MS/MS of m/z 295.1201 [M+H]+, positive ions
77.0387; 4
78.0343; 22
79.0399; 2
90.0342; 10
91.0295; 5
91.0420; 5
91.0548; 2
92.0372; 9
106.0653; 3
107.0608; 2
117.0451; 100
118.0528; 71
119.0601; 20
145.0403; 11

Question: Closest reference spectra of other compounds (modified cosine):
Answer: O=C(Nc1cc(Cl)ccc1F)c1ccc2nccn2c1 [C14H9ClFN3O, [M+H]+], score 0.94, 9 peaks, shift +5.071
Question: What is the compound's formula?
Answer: C16H14N4O2
Question: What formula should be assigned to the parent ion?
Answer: C16H15N4O2+
Question: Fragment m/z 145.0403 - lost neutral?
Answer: C8H10N2O
Question: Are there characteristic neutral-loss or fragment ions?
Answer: 77.0387 = phenyl
Question: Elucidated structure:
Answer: Cc1cc(NC(=O)c2ccc3nccn3c2)ccc1C(N)=O
Question: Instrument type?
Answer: Bruker timsTOF Pro 2
Question: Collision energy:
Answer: 60 eV
Question: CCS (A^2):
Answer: 171.4
